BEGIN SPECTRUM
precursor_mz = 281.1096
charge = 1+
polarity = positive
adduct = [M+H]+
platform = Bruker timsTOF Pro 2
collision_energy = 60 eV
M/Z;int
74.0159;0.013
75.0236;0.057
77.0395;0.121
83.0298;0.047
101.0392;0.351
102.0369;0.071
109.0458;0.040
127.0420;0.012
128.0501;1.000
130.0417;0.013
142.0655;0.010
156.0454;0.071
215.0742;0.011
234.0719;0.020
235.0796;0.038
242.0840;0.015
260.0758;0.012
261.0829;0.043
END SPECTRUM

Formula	C17H13FN2O
Smiles	c12ncccc1cccc2C(=O)Nc1ccc(F)cc1C
